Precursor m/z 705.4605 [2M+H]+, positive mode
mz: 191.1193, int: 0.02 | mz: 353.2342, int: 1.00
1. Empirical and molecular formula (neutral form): C21H28N4O
2. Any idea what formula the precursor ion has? C42H57N8O2+
3. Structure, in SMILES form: CC(C)Cn1ncc(C(=O)N2CCN(C)c3ccccc3C2)c1C1CC1
4. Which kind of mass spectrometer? Bruker timsTOF Pro 2
5. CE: 20 eV
6. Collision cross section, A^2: 266.2
